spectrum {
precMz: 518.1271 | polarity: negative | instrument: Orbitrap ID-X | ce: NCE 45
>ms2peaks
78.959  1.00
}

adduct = [M-H]-
candidate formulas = C23H32Cl2NO6P (-0.1 ppm), C19H24F3N7O3S2 (+1.9 ppm), C16H29Cl2FN7O5P (+2.9 ppm), C21H37Cl2FNO2PS2 (-4.0 ppm); 241 CHNOPSFCl formulas within 5 ppm
formula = C23H32Cl2NO6P
rdbe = 8
class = Steroids and steroid derivatives / Estrane steroids
groups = phosphate, carbamate, benzene ring, steroid-type tetracycle
name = Estramustine phosphate
smiles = CC12CCC3c4ccc(OC(=O)N(CCCl)CCCl)cc4CCC3C1CCC2OP(=O)(O)O
